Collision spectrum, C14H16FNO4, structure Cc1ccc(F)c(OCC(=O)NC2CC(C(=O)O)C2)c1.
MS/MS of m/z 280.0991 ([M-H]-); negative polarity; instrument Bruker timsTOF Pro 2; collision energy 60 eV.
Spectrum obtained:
peak_mz      I
77.0385      3
104.0494     3
105.0336     14
124.0568     13
125.0405     100
132.0448     5
134.0610     2
CCS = 234.1
